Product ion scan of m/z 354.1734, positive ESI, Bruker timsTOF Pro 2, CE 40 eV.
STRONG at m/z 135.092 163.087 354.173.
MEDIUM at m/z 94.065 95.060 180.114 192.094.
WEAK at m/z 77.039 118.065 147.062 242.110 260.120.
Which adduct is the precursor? [M+H]+. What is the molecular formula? C19H20FN5O. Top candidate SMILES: Cc1n[nH]c(NC(=O)C2CCn3c(cnc3C)C2)c1-c1ccc(F)cc1. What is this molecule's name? N-[4-(4-fluorophenyl)-3-methyl-1H-pyrazol-5-yl]-3-methyl-5H,6H,7H,8H-imidazo[1,5-a]pyridine-7-carboxamide.
